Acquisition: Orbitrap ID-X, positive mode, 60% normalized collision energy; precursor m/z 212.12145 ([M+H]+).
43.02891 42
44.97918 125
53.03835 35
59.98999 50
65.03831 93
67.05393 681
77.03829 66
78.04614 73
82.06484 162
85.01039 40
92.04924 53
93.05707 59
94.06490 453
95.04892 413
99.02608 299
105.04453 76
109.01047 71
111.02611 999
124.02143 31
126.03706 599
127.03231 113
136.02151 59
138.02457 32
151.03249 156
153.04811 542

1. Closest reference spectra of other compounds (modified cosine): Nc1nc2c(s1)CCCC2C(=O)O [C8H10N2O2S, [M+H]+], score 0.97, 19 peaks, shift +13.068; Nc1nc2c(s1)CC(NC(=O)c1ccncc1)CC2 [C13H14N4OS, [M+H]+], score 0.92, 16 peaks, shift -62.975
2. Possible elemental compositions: C10H17N3S (-0.7 ppm), C8H19FNO2P (+2.0 ppm), C7H15F2N3O2 (+4.5 ppm); 4 CHNOPSFCl formulas within 5 ppm
3. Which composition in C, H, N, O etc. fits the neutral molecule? C10H17N3S
4. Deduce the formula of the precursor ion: C10H18N3S+
5. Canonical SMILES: CCCNC1CCc2nc(N)sc2C1
